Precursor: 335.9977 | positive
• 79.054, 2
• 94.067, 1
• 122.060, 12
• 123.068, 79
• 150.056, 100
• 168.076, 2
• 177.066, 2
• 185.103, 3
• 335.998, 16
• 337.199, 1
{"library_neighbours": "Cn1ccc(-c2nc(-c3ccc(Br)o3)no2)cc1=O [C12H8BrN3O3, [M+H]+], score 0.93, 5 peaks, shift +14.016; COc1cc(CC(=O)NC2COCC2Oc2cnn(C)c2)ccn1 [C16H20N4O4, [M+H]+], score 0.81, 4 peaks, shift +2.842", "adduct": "[M+H]+", "formula": "C13H10BrN3O3", "groups": "pyridine; furan; aryl bromide", "smiles": "c1(-c2noc(-c3cc(CC)[nH]c(=O)c3)n2)ccc(Br)o1", "instrument": "Bruker timsTOF Pro 2", "collision_energy": "20 eV", "ccs": "174.6"}
